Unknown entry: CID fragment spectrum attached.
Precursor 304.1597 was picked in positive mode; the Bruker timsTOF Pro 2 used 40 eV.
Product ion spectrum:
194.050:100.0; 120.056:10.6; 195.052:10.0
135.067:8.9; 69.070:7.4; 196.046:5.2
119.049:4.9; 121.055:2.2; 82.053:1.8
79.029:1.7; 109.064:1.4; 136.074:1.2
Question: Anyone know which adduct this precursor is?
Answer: [M+H]+
Question: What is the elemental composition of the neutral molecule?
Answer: C15H21N5S
Question: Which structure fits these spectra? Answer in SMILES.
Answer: Cn1c(SCC2CCCCCC2)nnc1-c1cnccn1
